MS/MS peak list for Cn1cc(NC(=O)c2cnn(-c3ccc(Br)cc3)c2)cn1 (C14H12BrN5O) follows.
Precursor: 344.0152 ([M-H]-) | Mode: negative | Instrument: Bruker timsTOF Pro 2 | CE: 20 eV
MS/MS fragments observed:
strong (>30%): 220.972 344.015
medium (5-30%): 169.961 193.962
weak (<5%): 317.006
Ion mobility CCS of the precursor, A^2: 178.8
